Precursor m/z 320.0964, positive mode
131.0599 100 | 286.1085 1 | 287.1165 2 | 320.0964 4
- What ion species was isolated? [M+H]+
- Possible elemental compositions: C17H13N5S (-0.1 ppm), C10H23Cl2N3O2S (+1.0 ppm), C15H15FN3O2P (+1.7 ppm), C10H16F3NO7 (+3.9 ppm); 27 CHNOPSFCl formulas within 5 ppm
- Proposed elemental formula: C17H13N5S
- Functional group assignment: thioether, pyridine, imidazole
- SMILES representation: c1cncc(-c2ccc(SCc3cn4ccccc4n3)nn2)c1
- Instrument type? Orbitrap ID-X
- Which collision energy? 30% (normalized)
